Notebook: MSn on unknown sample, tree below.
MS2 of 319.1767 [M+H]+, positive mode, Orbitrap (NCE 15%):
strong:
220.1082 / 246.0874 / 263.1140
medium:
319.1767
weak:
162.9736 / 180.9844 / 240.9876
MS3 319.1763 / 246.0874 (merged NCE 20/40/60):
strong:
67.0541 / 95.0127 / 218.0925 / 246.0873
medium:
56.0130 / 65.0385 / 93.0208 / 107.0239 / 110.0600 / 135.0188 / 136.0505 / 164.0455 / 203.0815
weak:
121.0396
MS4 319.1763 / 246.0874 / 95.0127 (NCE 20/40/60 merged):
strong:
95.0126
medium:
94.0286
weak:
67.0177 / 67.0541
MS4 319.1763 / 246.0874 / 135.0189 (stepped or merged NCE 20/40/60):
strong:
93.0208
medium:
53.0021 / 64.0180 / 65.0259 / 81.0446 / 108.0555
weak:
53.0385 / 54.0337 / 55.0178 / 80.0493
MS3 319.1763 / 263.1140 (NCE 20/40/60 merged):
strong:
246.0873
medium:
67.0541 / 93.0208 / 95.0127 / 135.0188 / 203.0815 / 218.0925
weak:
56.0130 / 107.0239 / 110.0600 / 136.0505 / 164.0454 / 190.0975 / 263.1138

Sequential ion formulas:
C16H23N4O3+, minus C4H11N gives C12H12N3O3+, minus C6H9NO gives C6H3N2O2+
C16H23N4O3+, minus C4H8 gives C12H15N4O3+
Question: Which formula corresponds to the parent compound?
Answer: C16H22N4O3
Question: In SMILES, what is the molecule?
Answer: CC(C)(C)NC(=O)N1CCC(c2nnc(-c3ccco3)o2)CC1
